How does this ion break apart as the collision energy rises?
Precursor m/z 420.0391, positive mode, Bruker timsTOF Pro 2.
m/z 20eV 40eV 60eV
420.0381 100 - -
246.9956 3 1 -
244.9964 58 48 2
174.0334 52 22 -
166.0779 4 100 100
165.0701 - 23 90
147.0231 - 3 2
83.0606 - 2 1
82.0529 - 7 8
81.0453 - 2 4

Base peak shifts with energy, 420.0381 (C18H19BrN3O2S+) first, then 166.0779 (C13H10+) at the top of the ramp.
- Adduct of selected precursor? [M+H]+
- Give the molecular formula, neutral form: C18H18BrN3O2S
- Give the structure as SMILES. CN(C(c1ccccc1)c1ccccc1Br)S(=O)(=O)c1ccnn1C
